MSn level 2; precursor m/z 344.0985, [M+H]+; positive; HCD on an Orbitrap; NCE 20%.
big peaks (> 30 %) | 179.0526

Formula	C15H21NO4S2
Smiles	O1CCCC1CS(=O)(=O)NC(=O)c1cc2c(s1)CCC(C)C2
